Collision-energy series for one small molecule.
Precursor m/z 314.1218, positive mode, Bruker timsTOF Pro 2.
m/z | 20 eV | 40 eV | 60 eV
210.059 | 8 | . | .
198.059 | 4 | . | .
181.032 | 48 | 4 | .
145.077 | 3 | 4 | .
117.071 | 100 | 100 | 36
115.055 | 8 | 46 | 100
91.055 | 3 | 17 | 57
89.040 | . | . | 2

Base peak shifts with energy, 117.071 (C9H9+) first, then 115.055 (C9H7+) at the top of the ramp.
Question: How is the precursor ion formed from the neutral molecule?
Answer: [M+H]+
Question: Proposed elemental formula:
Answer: C18H19NO2S
Question: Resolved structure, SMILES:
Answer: C1c2ccccc2C1CNS(=O)(=O)c1ccc2c(c1)CCC2
